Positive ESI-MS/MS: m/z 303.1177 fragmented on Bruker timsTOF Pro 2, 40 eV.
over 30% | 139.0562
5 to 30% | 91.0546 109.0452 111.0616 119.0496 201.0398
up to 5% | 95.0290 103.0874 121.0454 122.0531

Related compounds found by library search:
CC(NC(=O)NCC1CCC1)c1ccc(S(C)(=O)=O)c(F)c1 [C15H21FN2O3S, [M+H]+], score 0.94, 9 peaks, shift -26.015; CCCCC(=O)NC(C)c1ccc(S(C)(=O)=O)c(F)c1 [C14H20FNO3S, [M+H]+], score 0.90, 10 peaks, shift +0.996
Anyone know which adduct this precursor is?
[M+H]+
Deduce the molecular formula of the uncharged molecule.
C13H19FN2O3S
Identify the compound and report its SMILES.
CCC(NC(C)c1ccc(S(C)(=O)=O)c(F)c1)C(N)=O
